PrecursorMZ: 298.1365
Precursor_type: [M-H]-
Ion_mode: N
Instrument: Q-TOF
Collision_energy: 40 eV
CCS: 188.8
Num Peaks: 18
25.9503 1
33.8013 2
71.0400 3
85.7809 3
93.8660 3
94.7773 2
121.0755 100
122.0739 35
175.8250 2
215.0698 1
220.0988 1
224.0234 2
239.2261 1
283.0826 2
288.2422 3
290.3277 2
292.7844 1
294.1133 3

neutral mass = 299.1434
precursor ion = C17H17FN3O-
fragments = 121.0755 C7H9N2-
formula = C17H18FN3O
rdbe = 10
groups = amide; benzene ring; pyrazole; aryl fluoride
smiles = c1(C(=O)NC2CC2c2cccc(F)c2)[nH]nc2c1CCCC2
